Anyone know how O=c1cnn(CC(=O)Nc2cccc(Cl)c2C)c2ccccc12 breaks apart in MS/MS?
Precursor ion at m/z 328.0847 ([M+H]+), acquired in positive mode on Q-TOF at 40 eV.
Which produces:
147.056: 100 (C8H7N2O+) / 154.044: 16 (C8H9ClN+) / 132.046: 13 (C8H6NO+) / 92.050: 7 (C6H6N+) / 187.051: 5 / 119.074: 4 (C8H9N+) / 154.039: 3
Collision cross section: 176.9
